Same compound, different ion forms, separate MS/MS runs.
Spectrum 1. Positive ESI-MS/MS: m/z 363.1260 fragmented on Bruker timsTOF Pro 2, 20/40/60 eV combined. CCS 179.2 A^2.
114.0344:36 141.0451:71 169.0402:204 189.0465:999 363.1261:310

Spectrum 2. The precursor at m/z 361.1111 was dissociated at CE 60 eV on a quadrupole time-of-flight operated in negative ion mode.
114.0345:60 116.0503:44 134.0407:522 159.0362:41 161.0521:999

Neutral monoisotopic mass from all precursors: 362.1187 from 363.1260 as [M+H]+, 362.1184 from 361.1111 as [M-H]-.
Elemental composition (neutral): C20H15FN4O2
Which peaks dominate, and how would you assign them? from the [M+H]+ precursor, 189.0465 C10H6FN2O+, 169.0402 C10H5N2O+, 141.0451 C9H5N2+, 114.0344 C8H4N+
Can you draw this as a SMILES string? N#Cc1ccc(CCNC(=O)C(=O)Nc2cnc3c(F)cccc3c2)cc1
